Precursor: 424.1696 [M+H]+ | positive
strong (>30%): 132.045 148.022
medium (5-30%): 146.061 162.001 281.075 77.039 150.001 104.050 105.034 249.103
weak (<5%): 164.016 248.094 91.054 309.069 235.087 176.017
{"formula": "C23H25N3O3S", "precursor_ion": "C23H26N3O3S+", "smiles": "Cc1ccc(-n2c(SCC(=O)N3CC(C)OC(C)C3)nc3ccccc3c2=O)cc1", "instrument": "Bruker timsTOF Pro 2", "collision_energy": "60 eV", "ccs": "206.4"}
